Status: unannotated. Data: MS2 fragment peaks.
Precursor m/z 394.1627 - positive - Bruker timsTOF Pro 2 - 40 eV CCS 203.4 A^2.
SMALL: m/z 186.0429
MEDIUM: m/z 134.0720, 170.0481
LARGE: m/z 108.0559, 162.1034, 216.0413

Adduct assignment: [M+H]+
What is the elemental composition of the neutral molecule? C19H19N7O3
Functional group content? amide, nitro, benzene ring, piperidine, pyrazole, pyrimidine
Suggested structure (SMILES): O=C(NC1CCN(c2ncccn2)CC1)c1cnn(-c2ccc([N+](=O)[O-])cc2)c1
Proper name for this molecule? 1-(4-nitrophenyl)-N-[1-(pyrimidin-2-yl)piperidin-4-yl]-1H-pyrazole-4-carboxamide
